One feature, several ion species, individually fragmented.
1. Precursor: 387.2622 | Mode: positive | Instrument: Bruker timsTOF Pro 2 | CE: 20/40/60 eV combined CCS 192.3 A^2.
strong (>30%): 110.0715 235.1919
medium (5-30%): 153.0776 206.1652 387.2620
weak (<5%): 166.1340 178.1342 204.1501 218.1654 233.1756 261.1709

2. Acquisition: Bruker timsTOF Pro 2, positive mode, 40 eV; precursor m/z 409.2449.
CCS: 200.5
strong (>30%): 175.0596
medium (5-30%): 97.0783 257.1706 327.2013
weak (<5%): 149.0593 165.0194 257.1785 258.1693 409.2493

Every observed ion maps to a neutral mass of 386.2549 from 387.2622 as [M+H]+, 386.2557 from 409.2449 as [M+Na]+.
{"formula": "C19H30N8O", "fragments": "from the [M+Na]+ precursor, 327.2013 C14H24N8Na+, 258.1693 C12H21N5Na+, 175.0596 C6H8N4NaO+", "smiles": "CC(NC(=O)N1CCCC(c2n[nH]c(C3CCCCC3)n2)C1)c1nncn1C"}
